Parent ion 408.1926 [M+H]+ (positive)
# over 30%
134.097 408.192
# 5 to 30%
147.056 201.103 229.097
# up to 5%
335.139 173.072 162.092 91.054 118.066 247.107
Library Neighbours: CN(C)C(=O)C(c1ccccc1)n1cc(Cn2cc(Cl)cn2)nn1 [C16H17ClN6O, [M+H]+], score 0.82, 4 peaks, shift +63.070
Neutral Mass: 407.1845
Formula: C23H25N3O4
Fragments: 335.139 C20H19N2O3+, 229.097 C13H13N2O2+, 201.103 C12H13N2O+, 173.072 C10H9N2O+, 162.092 C10H12NO+, 147.056 C8H7N2O+, 134.097 C9H12N+, 91.054 C7H7+
Rdbe: 13
Groups: ester, amide, benzene ring, piperidine
Smiles: C(=O)(OC(C(=O)N(C)C)c1ccccc1)C1CCN(c2nc3ccccc3o2)CC1
Name: (dimethylcarbamoyl)(phenyl)methyl 1-(1,3-benzoxazol-2-yl)piperidine-4-carboxylate
Instrument: Bruker timsTOF Pro 2
Collision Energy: stepped 20/40/60 eV
Ccs: 190.6
